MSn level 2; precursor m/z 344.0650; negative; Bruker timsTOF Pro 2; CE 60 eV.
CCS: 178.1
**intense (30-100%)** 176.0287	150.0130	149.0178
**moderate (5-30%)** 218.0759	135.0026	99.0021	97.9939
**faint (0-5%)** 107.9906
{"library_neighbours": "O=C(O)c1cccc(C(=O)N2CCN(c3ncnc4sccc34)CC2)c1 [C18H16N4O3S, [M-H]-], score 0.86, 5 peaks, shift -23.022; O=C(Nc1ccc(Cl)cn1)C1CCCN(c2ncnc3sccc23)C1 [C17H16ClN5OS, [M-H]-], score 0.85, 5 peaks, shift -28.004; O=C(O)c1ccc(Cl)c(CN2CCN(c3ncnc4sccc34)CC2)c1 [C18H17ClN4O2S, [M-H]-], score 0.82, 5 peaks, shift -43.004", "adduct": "[M-H]-", "formula": "C15H15N5OS2", "smiles": "O=C(Nc1nccs1)C1CCCN(c2ncnc3sccc23)C1"}
